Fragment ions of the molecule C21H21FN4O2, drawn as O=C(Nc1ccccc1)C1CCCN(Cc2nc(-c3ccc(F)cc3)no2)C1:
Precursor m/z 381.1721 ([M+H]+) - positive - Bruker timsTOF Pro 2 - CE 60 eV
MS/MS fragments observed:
106.0658 100
174.0920 50
84.0811 23
94.0659 17
120.0453 16
96.0815 16
112.0766 15
77.0388 14
92.0501 14
124.0765 13
217.1337 13
146.0972 9
132.0455 7
81.0335 7
149.0514 5
70.0655 5
CCS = 197.3
